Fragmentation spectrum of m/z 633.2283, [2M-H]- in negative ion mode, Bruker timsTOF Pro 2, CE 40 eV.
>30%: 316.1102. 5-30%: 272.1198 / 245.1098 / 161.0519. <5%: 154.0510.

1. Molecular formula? C16H16FN3O3
2. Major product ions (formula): 316.1102 C16H15FN3O3-; 161.0519 C9H6FN2-
3. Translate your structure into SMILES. O=C(NC(CC1CC1)C(=O)O)c1cnn(-c2ccc(F)cc2)c1
